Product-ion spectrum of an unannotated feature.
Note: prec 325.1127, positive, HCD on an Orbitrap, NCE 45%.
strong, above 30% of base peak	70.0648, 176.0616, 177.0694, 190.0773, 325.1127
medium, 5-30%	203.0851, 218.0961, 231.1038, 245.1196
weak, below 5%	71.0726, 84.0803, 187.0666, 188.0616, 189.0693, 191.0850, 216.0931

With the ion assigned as [M+H]+, the free molecule has mass 325.1127 - 1.0073 = 324.1054.
formula_candidates=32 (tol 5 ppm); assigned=C14H17FN4O2S; error=-0.6 ppm; rdbe=8
Breaking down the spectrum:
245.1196 C13H14FN4+, loss of CH4O2S
190.0773 C10H9FN3+, loss of C4H9NO2S
177.0694 C6H13N2O2S+, loss of C8H5FN2
176.0616 C9H7FN3+, loss of C5H11NO2S
70.0648 C4H8N+, loss of C10H10FN3O2S; pyrrolinium (proline/pyrrolidine immonium)
Substructure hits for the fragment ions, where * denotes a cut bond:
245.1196 *N(C)C1CCN(c2ncnc3ccc(F)cc23)C1
177.0694 *N1CCC(N(C)S(C)(=O)=O)C1
70.0648 *C1CCN(*)C1
The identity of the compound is CN(C1CCN(c2ncnc3ccc(F)cc23)C1)S(C)(=O)=O, formula C14H17FN4O2S.
